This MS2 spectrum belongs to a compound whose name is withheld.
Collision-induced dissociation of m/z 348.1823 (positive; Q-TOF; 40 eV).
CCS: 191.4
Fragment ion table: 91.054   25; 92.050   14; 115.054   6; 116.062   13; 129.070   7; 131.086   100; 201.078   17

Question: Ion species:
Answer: [M+H]+
Question: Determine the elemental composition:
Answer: C20H21N5O
Question: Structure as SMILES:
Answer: O=C(NCc1ccc(C2CC2)cc1)Nc1cnn(Cc2ccccn2)c1
